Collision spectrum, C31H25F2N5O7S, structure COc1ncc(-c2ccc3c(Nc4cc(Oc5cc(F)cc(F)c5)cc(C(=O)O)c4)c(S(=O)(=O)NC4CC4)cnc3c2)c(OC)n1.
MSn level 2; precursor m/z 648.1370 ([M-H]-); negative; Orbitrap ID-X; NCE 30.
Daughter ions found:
above 30% of base peak: [383.0805, 483.1261, 485.1416, 513.1726]
5-30%: [129.0155 [C6H3F2O-], 220.0575, 280.0960, 400.1069, 527.1161, 540.1844, 604.1432 [C30H24F2N5O5S-], 648.1332 [C31H24F2N5O7S-]]
